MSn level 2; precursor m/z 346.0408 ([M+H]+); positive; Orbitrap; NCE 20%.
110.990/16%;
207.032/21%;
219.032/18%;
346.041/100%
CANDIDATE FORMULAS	C16H12ClN3O2S (-1.0 ppm), C17H13ClNO3P (+4.0 ppm), C8H11Cl2F2N7O2 (+4.6 ppm); 56 CHNOPSFCl formulas within 5 ppm
FORMULA	C16H12ClN3O2S
PRECURSOR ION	C16H13ClN3O2S+
FRAGMENTS	219.032 C11H8ClN2O+, 207.032 C10H8ClN2O+, 110.990 C5H3OS+
SMILES	O=C(c1ccsc1)N1CCc2nc3ccc(Cl)cn3c(=O)c2C1
